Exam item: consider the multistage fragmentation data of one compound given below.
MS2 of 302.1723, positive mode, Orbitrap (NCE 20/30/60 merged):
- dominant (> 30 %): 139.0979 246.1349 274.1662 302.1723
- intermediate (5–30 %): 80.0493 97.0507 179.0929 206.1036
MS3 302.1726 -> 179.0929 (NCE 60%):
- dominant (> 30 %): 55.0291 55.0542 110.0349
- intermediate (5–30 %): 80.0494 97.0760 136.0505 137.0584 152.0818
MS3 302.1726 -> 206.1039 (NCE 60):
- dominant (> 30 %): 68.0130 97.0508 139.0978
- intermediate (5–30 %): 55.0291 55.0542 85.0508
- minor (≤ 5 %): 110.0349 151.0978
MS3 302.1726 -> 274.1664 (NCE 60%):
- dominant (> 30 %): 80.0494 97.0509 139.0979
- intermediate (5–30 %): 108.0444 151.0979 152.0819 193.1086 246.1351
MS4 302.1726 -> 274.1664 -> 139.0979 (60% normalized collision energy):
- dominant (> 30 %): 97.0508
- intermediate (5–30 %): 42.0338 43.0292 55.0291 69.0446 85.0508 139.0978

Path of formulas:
C14H20N7O+ -(C6H9N3)-> C8H11N4O+
C14H20N7O+ -(N2)-> C14H20N5O+ -(C8H9NO)-> C6H11N4+
1. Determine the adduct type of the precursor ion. [M+H]+
2. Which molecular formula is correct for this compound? C14H19N7O
3. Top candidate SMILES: CC1CN(C(=O)c2cn(CC3CCC3)nn2)c2ncnn2C1
